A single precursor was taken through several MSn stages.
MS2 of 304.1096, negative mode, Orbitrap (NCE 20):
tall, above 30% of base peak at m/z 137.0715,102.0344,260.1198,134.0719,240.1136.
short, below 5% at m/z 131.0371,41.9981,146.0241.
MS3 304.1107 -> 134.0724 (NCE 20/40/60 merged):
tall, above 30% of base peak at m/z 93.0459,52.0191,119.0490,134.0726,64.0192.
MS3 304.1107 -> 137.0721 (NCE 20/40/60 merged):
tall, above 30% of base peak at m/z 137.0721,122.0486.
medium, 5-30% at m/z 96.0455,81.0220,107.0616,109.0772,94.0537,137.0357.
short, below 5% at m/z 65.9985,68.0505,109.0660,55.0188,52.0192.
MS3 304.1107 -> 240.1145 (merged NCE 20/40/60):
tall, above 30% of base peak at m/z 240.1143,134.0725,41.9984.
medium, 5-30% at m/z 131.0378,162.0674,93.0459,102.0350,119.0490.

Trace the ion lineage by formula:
C15H15FN3O3- -(C8H7FO3)-> C7H8N3-
C15H15FN3O3- -(C8H6FNO2)-> C7H9N2O-
C15H15FN3O3- -(CHFO2)-> C14H14N3O-
Which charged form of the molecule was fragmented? [M-H]-. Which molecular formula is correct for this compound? C15H16FN3O3. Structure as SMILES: Cc1nn(C)c(C)c1C(=O)NC(C(=O)O)c1ccccc1F.
